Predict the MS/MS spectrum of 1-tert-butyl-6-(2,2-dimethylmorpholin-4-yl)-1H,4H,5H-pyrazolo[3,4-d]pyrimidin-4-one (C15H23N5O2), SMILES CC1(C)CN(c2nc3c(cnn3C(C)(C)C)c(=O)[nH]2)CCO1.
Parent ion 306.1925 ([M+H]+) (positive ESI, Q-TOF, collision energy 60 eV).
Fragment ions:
strong (>30%): 110.035 135.031 136.019 190.073
medium (5-30%): 108.056 134.035 161.047 178.073
Ion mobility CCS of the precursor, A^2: 175.5
